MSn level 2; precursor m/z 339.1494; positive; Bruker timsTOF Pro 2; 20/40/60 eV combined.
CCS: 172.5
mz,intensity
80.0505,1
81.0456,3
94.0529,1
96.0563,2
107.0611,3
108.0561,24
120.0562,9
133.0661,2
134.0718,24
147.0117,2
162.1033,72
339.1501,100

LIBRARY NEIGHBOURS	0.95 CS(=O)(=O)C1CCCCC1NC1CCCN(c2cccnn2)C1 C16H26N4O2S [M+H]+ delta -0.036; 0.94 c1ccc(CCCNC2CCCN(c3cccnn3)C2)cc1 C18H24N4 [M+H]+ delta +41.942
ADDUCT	[M+H]+
CANDIDATE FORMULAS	C15H22N4O3S (+2.5 ppm), C20H19FN2O2 (-2.8 ppm), C16H23N2O4P (+7.6 ppm), C10H20F2N8OS (-8.2 ppm); 52 CHNOPSFCl formulas within 10 ppm
FORMULA	C15H22N4O3S
FRAGMENTS	162.1033 C9H12N3+; 134.0718 C7H8N3+; 120.0562 C6H6N3+; 108.0561 C5H6N3+; 81.0456 C4H5N2+
SMILES	C(=O)(N(C)C1CCCN(c2cccnn2)C1)C1(S(C)(=O)=O)CC1
